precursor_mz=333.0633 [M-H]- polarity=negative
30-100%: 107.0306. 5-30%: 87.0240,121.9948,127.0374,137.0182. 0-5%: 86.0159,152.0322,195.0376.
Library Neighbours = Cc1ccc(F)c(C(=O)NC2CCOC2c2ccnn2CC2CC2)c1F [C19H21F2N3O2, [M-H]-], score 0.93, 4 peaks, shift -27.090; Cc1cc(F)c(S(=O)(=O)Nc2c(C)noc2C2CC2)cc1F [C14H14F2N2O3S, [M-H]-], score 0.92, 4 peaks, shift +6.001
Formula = C15H12F2N4OS
Groups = amide, benzene ring, pyrazole, thiazole, aryl fluoride
Smiles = Cc1cc(F)c(C(=O)Nc2nc(-c3cnn(C)c3)cs2)cc1F
Name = 2,5-difluoro-4-methyl-N-[4-(1-methyl-1H-pyrazol-4-yl)-1,3-thiazol-2-yl]benzamide
Instrument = Bruker timsTOF Pro 2
Collision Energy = 60 eV
Ccs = 181.2
